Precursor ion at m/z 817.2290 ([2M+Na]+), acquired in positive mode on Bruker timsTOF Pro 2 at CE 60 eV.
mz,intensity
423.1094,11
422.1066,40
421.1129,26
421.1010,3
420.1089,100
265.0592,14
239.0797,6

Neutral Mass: 397.1193
Formula: C21H20ClN3O3
Rdbe: 13
